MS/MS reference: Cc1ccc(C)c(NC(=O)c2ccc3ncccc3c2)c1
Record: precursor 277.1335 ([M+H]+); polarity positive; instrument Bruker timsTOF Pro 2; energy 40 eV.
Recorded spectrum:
mz,intensity
121.089,3
128.050,13
129.058,100
156.045,10
259.123,5
277.134,15
Ion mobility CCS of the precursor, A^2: 172.2
